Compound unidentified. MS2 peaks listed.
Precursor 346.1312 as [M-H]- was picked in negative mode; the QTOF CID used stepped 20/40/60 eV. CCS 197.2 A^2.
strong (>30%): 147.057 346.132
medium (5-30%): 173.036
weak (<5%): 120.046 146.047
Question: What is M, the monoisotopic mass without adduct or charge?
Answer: 347.1382
Question: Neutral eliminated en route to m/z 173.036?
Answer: C10H11N3
Question: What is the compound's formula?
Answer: C19H17N5O2
Question: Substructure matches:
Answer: lactam, urea, benzene ring, pyrazole
Question: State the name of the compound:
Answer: 3-(4-methyl-1-phenyl-1H-pyrazol-3-yl)-1-(2-oxo-2,3-dihydro-1H-indol-5-yl)urea
Question: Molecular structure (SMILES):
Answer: Cc1cn(-c2ccccc2)nc1NC(=O)Nc1ccc2c(c1)CC(=O)N2
